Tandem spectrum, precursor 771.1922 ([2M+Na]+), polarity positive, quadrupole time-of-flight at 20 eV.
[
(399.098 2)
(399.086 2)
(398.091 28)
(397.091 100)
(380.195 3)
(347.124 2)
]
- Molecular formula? C18H16F2N4OS
- Best-matching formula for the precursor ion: C36H32F4N8NaO2S2+
